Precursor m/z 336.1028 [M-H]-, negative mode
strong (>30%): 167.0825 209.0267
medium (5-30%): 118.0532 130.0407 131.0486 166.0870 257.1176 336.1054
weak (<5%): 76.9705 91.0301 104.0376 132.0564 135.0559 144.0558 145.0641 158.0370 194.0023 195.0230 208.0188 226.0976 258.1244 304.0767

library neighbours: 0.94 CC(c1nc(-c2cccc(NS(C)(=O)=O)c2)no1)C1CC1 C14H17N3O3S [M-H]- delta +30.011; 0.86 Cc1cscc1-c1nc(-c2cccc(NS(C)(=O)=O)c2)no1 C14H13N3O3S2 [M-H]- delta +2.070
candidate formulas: C15H19N3O4S (+1.3 ppm), C7H19Cl2F2N9 (-2.3 ppm), C11H19N3O9 (-6.1 ppm); 67 CHNOPSFCl formulas within 10 ppm
formula: C15H19N3O4S
rdbe: 8
smiles: COC(C)(c1nc(-c2cccc(NS(C)(=O)=O)c2)no1)C1CC1
instrument: Bruker timsTOF Pro 2
collision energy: 40 eV
ccs: 189.2
